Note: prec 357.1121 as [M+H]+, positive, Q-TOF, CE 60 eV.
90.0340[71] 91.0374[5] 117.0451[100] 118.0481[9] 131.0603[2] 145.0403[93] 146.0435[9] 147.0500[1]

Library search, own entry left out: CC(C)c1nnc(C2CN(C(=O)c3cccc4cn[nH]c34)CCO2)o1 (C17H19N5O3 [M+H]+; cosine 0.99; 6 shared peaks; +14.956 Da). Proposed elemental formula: C18H17ClN4O2. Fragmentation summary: 145.0403 C8H5N2O+, 117.0451 C7H5N2+, 90.0340 C6H4N+. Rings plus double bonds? 12. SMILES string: O=C(Nc1cccc(Cl)c1N1CCOCC1)c1cccc2cn[nH]c12.
